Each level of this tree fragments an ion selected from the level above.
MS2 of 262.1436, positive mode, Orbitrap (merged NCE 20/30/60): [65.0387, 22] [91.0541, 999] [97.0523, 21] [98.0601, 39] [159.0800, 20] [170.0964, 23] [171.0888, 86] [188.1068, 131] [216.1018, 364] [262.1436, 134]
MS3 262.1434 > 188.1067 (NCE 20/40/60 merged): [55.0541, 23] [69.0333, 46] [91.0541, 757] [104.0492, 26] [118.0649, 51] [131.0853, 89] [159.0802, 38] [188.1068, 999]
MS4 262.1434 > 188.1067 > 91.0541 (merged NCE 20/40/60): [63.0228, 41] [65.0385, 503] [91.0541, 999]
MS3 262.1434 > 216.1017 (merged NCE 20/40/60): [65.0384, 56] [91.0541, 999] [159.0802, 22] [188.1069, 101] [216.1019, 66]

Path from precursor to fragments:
C15H20NO3+ -(C3H6O2)-> C12H14NO+ -(C5H7NO)-> C7H7+
C15H20NO3+ -(C2H6O)-> C13H14NO2+
1. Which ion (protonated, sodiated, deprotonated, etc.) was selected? [M+H]+
2. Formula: C15H19NO3
3. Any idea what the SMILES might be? CCOC(=O)C1CCN(Cc2ccccc2)CC1=O
